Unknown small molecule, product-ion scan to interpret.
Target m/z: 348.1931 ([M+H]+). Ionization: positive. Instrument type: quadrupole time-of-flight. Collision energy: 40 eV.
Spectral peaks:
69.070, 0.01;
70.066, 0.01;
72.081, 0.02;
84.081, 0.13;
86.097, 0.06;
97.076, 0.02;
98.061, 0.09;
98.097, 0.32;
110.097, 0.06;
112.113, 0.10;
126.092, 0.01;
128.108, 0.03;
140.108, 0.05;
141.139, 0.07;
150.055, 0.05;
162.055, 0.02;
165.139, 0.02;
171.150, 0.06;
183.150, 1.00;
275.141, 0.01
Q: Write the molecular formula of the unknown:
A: C18H25N3O4
Q: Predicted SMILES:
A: CC(C(=O)Nc1ccc2c(c1)OCO2)N1CCCCCNC(=O)CC1
